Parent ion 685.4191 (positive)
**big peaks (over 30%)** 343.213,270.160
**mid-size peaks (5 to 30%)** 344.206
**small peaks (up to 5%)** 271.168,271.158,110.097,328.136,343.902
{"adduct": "[2M+H]+", "formula": "C19H26N4O2", "smiles": "CN(C)C(=O)CN1CCC(CNC(=O)c2cccc(CC#N)c2)CC1", "instrument": "Bruker timsTOF Pro 2", "collision_energy": "20/40/60 eV combined"}
